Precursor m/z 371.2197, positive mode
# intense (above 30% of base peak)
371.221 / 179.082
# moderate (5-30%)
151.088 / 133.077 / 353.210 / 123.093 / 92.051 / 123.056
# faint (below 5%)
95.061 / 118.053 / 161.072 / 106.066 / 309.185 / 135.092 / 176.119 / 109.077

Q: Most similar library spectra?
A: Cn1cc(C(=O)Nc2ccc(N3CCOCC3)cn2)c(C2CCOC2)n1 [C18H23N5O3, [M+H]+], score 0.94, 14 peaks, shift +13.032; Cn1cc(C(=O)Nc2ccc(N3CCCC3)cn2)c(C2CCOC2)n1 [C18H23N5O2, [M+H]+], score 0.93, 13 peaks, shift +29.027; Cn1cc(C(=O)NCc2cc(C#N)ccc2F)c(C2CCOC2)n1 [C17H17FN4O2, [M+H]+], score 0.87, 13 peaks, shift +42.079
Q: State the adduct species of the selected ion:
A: [M+H]+
Q: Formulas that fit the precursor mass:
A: C16H27FN6O3 (-1.2 ppm), C19H26N6O2 (+1.9 ppm), C13H31ClN6O4 (+7.8 ppm), C19H31FN2O2S (+9.2 ppm); 50 CHNOPSFCl formulas within 10 ppm
Q: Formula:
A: C19H26N6O2
Q: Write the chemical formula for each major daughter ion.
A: 179.082 C9H11N2O2+, 151.088 C8H11N2O+, 133.077 C8H9N2+
Q: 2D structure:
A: CN1CCN(c2ccc(NC(=O)c3cn(C)nc3C3CCOC3)nc2)CC1
Q: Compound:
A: 1-methyl-N-[5-(4-methylpiperazin-1-yl)pyridin-2-yl]-3-(oxolan-3-yl)-1H-pyrazole-4-carboxamide
Q: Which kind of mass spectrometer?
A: Bruker timsTOF Pro 2
Q: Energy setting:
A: stepped 20/40/60 eV
Q: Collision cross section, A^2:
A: 194.0
